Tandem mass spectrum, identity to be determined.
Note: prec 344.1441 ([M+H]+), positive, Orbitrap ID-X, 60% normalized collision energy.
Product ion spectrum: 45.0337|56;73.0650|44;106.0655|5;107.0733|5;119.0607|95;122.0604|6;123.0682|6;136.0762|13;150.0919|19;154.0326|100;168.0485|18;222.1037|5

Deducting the [M+H]+ adduct from the precursor gives 344.1441 - 1.0073 = 343.1368 Da.
Filtering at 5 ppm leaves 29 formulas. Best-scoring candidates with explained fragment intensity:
C15H22FN3O3S +0.7 ppm, 99%
C16H26NO3PS -0.8 ppm, 73%
C17H26ClNO2S -1.3 ppm, 73%
C9H23FN7O2PS +3.7 ppm, 75%
C18H21N3O2S +4.0 ppm, 100%
Result: C18H21N3O2S explains the most MS/MS signal at +4.0 ppm, RDBE 10.
Assigned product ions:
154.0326 C7H8NOS+, loss of C11H14N2O
150.0919 C9H12NO+, loss of C9H10N2OS
119.0607 C7H7N2+, loss of C11H15NO2S
73.0650 C4H9O+, loss of C14H13N3OS
45.0337 C2H5O+, loss of C16H17N3OS
Our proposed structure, c1(C)c(OCCCOC)ccnc1CSc1nc2ccccc2[nH]1, matches the formula C18H21N3O2S.
What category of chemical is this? Organoheterocyclic compounds > Benzimidazoles
